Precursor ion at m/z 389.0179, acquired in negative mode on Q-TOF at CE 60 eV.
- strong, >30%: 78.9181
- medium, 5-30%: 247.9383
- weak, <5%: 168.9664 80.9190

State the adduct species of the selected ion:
[M-H]-
Mass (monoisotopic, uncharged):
390.0249
Which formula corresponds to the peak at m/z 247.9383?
C7H7BrNO2S-
What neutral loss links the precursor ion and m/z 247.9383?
C7H11NO2
Elemental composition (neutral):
C14H19BrN2O4S
Moieties:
carboxylic acid; tertiary amine; sulfonamide; benzene ring; piperidine; aryl bromide
Annotation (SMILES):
Cc1ccc(Br)cc1S(=O)(=O)NC1CCN(CC(=O)O)CC1
Which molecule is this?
2-[4-(5-bromo-2-methylbenzenesulfonamido)piperidin-1-yl]acetic acid
